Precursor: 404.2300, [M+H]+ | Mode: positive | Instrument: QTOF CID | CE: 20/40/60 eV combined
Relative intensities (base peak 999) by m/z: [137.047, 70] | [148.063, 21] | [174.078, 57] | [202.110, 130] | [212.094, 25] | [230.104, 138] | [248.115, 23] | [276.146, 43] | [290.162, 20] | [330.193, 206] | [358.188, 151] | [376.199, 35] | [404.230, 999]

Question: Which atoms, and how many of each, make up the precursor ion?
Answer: C20H30N5O4+
Question: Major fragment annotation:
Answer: 358.188 C18H24N5O3+; 330.193 C17H24N5O2+; 230.104 C11H12N5O+
Question: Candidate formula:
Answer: C20H29N5O4
Question: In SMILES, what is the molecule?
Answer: CCOC(=O)C1CCCN(c2ncnc3c2ncn3CC(CO)C2CCOC2)C1
